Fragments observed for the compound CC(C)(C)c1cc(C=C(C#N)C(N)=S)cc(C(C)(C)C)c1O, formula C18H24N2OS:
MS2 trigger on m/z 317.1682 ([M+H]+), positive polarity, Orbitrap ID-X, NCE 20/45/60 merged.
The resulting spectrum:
peak 41.0385 / 5 C3H5+; peak 57.0697 / 100 C4H9+; peak 146.0598 / 7; peak 188.0165 / 23 C10H6NOS+; peak 196.0760 / 4 C13H10NO+; peak 205.0431 / 6 C10H9N2OS+; peak 211.0996 / 20; peak 244.0793 / 9 C14H14NOS+; peak 261.1058 / 23 C14H17N2OS+; peak 300.1423 / 8 C18H22NOS+; peak 317.1681 / 84 C18H25N2OS+
